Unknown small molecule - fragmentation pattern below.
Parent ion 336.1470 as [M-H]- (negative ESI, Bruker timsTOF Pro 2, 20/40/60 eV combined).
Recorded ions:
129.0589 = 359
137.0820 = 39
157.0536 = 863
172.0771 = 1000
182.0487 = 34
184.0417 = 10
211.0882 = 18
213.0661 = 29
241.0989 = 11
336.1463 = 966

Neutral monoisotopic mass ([M-H]-): 336.1470 + 1.0073 = 337.1543 Da
Formula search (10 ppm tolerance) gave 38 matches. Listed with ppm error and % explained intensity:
C18H19N5O2 +1.2 ppm, 100%
C15H20FN5O3 -2.2 ppm, 100%
C16H24N3O3P -3.7 ppm, 100%
C13H20ClN9 +3.7 ppm, 100%
Both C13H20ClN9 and C18H19N5O2 rationalize the MS/MS pattern to the same extent, and the correct formula is C18H19N5O2 (+1.2 ppm, RDBE 12).
Proposed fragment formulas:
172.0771 C11H10NO-, loss of C7H8N4O
137.0820 C6H9N4-, loss of C12H9NO2
129.0589 C9H7N-, loss of C9H11N4O2
Identity: 4-(3-methoxyphenyl)-N-{2-[(pyrimidin-2-yl)amino]ethyl}-1H-pyrrole-3-carboxamide, C18H19N5O2, structure COc1cccc(-c2c[nH]cc2C(=O)NCCNc2ncccn2)c1.
